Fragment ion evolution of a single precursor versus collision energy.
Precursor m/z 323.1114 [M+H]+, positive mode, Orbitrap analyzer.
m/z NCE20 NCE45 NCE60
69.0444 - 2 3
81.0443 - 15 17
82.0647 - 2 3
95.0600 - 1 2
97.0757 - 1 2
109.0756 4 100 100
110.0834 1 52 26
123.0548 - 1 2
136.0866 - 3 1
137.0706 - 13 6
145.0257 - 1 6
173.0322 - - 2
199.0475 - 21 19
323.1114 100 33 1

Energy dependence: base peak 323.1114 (C15H14F3N4O+) at low CE -> 109.0756 (C6H9N2+) at high CE.
Q: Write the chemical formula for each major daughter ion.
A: 199.0475 C9H6F3N2+, 110.0834 C6H10N2+, 109.0756 C6H9N2+, 81.0443 C4H5N2+
Q: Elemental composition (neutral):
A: C15H13F3N4O
Q: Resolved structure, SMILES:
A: c1ccc(C(F)(F)F)cc1-c1noc(Cn2ccnc2CC)n1
Q: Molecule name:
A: 5-[(2-ethyl-1H-imidazol-1-yl)methyl]-3-[3-(trifluoromethyl)phenyl]-1,2,4-oxadiazole
